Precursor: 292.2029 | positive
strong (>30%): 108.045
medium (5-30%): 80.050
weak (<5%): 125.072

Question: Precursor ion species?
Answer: [M+H]+
Question: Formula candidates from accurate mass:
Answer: C9H25N9S (+0.9 ppm), C16H25N3O2 (+3.3 ppm), C9H22FN9O (+8.5 ppm); 9 CHNOPSFCl formulas within 10 ppm
Question: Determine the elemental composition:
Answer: C16H25N3O2
Question: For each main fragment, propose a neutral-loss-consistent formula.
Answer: 125.072 C6H9N2O+, 108.045 C6H6NO+, 80.050 C5H6N+
Question: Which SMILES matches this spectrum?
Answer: NCC(C(=O)NCc1ccc[nH]c1=O)C1CCCCCC1
Question: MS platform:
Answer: Bruker timsTOF Pro 2
Question: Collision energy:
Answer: 40 eV
